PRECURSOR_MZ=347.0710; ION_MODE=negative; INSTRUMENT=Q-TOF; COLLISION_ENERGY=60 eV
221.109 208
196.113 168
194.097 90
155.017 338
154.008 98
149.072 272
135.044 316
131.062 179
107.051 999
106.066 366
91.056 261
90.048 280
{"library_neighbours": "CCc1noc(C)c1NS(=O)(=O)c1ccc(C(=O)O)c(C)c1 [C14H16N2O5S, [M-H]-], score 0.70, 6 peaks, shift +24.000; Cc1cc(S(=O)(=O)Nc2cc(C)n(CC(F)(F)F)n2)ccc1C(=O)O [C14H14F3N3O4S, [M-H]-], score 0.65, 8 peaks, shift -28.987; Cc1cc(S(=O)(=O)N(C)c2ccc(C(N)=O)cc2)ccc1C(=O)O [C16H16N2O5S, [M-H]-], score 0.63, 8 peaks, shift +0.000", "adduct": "[M-H]-", "formula": "C16H16N2O5S", "fragments": "155.017 C7H7O2S-, 107.051 C7H7O-, 106.066 C7H8N-", "smiles": "Cc1cc(C(N)=O)ccc1NS(=O)(=O)c1ccc(C(=O)O)c(C)c1"}
